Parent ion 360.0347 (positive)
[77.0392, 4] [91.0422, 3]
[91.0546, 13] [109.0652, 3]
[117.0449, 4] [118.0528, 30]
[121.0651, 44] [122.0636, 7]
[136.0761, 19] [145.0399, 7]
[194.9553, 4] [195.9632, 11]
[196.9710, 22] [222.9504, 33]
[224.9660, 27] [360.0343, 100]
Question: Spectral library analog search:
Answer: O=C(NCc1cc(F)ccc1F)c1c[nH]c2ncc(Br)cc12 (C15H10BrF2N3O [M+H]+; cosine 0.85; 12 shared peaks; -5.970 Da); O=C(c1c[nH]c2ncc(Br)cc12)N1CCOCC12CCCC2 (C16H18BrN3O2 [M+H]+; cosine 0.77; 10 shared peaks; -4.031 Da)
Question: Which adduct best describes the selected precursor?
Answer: [M+H]+
Question: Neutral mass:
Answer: 359.0269
Question: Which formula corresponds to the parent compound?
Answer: C16H14BrN3O2
Question: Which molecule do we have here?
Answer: 5-bromo-N-[(3-methoxyphenyl)methyl]-1H-pyrrolo[2,3-b]pyridine-3-carboxamide
Question: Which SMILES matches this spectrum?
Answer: COc1cccc(CNC(=O)c2c[nH]c3ncc(Br)cc23)c1
Question: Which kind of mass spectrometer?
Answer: Bruker timsTOF Pro 2
Question: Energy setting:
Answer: stepped 20/40/60 eV
Question: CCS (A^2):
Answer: 187.3
